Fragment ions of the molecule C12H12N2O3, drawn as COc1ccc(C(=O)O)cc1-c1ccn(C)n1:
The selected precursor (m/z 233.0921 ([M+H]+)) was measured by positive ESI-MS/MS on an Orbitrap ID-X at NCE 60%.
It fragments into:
- Short [up to 5%]: 133.052
- Medium [5 to 30%]: 42.034 104.049 118.065 131.049 131.060 145.065 146.060 148.039 172.063 173.071 174.079 177.042 189.055 190.050
- Tall [over 30%]: 145.076 146.084 175.039 201.066 218.069
